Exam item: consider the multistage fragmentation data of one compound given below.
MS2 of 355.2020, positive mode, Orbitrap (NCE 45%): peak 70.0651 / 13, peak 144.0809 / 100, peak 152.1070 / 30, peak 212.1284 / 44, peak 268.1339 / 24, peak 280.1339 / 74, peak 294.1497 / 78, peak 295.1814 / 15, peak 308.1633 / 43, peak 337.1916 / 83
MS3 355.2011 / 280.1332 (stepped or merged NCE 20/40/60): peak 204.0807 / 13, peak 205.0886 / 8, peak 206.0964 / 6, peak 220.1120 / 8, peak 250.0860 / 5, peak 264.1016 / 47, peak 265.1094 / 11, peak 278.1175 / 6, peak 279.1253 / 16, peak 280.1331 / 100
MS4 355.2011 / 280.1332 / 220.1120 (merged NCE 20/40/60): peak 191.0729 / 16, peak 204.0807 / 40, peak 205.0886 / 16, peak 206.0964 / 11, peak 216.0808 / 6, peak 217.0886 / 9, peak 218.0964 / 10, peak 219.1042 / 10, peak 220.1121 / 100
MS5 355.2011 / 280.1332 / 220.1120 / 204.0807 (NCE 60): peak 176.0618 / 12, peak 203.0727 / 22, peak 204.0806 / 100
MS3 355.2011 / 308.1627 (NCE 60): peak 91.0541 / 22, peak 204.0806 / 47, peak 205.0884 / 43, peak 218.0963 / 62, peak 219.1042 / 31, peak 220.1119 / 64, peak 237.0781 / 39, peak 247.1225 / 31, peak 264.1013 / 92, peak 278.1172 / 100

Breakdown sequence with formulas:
C21H27N2O3+, minus C3H9NO gives C18H18NO2+, minus C2H4O2 gives C16H14N+, minus CH4 gives C15H10N+
C21H27N2O3+, minus CH5NO gives C20H22NO2+
Determine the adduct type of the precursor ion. [M+H]+
Formula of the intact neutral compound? C21H26N2O3
Class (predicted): Alkaloids and derivatives > Eburnan-type alkaloids
Proposed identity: vincamine
Candidate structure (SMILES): c12c3n(c4ccccc14)C(O)(C(=O)OC)CC1(CC)CCCN(CC2)C31
In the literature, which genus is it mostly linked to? Vinca
